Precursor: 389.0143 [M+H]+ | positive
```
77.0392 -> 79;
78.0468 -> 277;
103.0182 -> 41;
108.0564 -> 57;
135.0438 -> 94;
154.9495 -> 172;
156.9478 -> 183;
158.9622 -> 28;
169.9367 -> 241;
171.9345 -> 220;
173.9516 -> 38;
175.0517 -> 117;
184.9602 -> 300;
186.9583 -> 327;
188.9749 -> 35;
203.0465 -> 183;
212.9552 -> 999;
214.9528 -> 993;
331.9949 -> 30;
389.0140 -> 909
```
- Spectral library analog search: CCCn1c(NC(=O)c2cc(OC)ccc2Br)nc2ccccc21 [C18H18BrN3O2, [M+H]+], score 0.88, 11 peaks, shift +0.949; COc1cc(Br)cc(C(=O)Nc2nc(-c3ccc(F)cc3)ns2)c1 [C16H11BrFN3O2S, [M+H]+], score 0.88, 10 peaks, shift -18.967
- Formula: C17H13BrN2O4
- Peak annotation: 212.9552 C8H6BrO2+, 203.0465 C10H7N2O3+, 184.9602 C7H6BrO+, 169.9367 C6H3BrO+, 78.0468 C6H6+
- Fragment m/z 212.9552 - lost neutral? C9H8N2O2
- Resolved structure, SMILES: COc1ccc(Br)c(C(=O)Nc2ccc3c(c2)C(=O)N(C)C3=O)c1
- Compound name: 2-bromo-5-methoxy-N-(2-methyl-1,3-dioxo-2,3-dihydro-1H-isoindol-5-yl)benzamide
- Instrument: Bruker timsTOF Pro 2
- CE: 20/40/60 eV combined
- CCS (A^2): 184.3
